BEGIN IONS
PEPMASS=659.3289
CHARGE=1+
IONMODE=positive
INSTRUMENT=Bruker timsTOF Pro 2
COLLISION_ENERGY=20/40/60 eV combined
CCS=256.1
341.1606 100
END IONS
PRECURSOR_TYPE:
[2M+Na]+
Neutral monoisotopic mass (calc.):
318.1692
Q: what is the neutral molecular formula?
C16H22N4O3
